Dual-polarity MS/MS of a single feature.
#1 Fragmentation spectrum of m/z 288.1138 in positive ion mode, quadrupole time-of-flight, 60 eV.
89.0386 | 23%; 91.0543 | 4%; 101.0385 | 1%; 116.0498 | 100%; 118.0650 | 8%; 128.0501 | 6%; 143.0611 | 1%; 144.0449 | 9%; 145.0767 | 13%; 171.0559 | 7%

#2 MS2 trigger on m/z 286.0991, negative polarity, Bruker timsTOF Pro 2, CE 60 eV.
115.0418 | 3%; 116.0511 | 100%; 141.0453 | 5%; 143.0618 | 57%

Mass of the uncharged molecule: 287.1065 from 288.1138 as [M+H]+, 287.1064 from 286.0991 as [M-H]-.
1. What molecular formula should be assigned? C18H13N3O
2. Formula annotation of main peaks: from the [M-H]- precursor, 143.0618 C9H7N2-, 141.0453 C9H5N2-, 116.0511 C8H6N-
3. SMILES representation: O=C(Nc1cnc2ccccc2c1)c1cccc2[nH]ccc12
4. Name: N-(quinolin-3-yl)-1H-indole-4-carboxamide
